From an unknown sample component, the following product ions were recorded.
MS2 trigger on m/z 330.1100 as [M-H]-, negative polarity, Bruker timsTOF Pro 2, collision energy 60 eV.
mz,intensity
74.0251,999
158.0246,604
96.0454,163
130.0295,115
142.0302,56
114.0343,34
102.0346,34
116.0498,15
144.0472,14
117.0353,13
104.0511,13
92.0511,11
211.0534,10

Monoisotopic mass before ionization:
331.1168
Precursor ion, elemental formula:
C16H16N3O5-
What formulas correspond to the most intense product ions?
158.0246 C9H4NO2-, 96.0454 C5H6NO-, 74.0251 C2H4NO2-
Fragment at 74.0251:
C2H4NO2-
Which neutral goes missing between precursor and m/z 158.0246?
C7H12N2O3
Structurally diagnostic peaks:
74.0251 = glycinate
Assigned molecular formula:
C16H17N3O5
double_bond_equivalents:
10
Functional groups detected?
carboxylic acid; amide; benzene ring
Output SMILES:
Cc1nc(C)c(C(=O)Nc2ccc(CC(=O)NCC(=O)O)cc2)o1
